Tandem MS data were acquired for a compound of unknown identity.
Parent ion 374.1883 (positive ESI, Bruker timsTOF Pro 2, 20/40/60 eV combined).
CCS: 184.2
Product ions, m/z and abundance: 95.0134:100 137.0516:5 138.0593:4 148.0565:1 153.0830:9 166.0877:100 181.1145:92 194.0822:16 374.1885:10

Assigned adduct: [M+H]+. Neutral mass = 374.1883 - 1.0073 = 373.1810 Da.
68 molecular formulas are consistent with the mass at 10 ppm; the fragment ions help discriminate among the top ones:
C17H25F2N3O4 -0.8 ppm, 100%
C21H28NO3P +0.9 ppm, 100%
C18H29FNO4P -2.1 ppm, 100%
C20H24FN3O3 +2.3 ppm, 100%
The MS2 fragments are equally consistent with C20H24FN3O3 and with C17H25F2N3O4; C20H24FN3O3 is the formula (+2.3 ppm, RDBE 10).
Observed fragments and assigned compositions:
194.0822 C10H12NO3+, loss of C10H13FN2
181.1145 C10H14FN2+, loss of C10H11NO3
153.0830 C8H10FN2+, loss of C12H15NO3
138.0593 C7H7FN2+, loss of C13H18NO3
137.0516 C7H6FN2+, loss of C13H19NO3
Cleavage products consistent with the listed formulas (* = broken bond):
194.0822 *C(=O)C(NC(=O)c1ccco1)C(C)C
181.1145 *N1CCCN(C)c2ccc(F)cc21
Confirmed: C1CN(C)c2ccc(F)cc2N(C(=O)C(NC(=O)c2ccco2)C(C)C)C1 (C20H24FN3O3).
